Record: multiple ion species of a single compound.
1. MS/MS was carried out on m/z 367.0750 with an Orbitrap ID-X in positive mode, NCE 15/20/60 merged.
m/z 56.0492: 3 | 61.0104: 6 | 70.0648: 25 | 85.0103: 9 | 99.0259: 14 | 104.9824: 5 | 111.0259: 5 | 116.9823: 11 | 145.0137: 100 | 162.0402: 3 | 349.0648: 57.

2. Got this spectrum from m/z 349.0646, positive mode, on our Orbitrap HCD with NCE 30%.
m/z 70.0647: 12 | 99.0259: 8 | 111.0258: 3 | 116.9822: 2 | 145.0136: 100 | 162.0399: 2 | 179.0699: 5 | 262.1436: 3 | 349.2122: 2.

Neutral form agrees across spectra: 366.0677 from 367.0750 as [M+H]+, 366.0679 from 349.0646 as [M+H-H2O]+.
Q: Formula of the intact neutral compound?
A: C14H17F3N2O2S2
Q: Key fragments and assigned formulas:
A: from the [M+H]+ precursor, 349.0648 C14H16F3N2OS2+; 145.0137 C6H9S2+; 116.9823 C4H5S2+; 99.0259 C5H7S+; 70.0648 C4H8N+
Q: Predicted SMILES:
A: O=C(NCC1(O)CSCCSC1)Nc1ccc(C(F)(F)F)cc1
